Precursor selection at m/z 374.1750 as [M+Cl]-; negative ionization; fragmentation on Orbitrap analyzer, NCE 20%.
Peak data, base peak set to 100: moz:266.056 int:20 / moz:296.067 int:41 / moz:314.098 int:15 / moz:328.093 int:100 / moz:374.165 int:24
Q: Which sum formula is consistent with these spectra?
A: C19H25N5O
